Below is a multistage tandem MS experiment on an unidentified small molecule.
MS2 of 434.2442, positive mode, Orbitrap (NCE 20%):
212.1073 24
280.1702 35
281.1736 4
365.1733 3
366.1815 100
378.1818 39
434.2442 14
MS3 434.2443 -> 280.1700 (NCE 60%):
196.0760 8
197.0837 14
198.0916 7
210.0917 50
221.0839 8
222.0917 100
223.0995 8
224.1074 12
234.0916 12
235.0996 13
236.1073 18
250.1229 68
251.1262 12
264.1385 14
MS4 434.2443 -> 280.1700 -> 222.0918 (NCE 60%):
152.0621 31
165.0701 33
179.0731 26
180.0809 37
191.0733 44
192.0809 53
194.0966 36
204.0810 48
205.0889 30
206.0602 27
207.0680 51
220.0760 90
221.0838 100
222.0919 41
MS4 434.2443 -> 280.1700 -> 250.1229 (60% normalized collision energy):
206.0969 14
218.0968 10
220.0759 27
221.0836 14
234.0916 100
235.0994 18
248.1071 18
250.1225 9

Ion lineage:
C26H32N3O3+ -(C7H10N2O2)-> C19H22NO+ -(C4H10)-> C15H12NO+
C26H32N3O3+ -(C7H10N2O2)-> C19H22NO+ -(C2H6)-> C17H16NO+
- Which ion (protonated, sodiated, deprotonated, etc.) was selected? [M+H]+
- Top-ranked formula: C26H31N3O3
- To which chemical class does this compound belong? Organoheterocyclic compounds > Benzopyrans > 1-benzopyrans
- What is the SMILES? C=CC(C)(C)c1[nH]c2cc3c(cc2c1CC1NC(=O)C2CCCN2C1=O)C=CC(C)(C)O3
- Compound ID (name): Asperversiamide F
